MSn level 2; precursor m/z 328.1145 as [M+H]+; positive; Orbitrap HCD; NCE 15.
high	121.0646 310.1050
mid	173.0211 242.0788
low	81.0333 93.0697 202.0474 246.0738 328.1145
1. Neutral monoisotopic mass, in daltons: 327.1082
2. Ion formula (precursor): C16H17F3NO3+
3. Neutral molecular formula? C16H16F3NO3
4. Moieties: amide, alcohol, benzene ring, furan, trifluoromethyl
5. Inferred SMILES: CC(O)(CNC(=O)c1ccccc1C(F)(F)F)Cc1ccco1
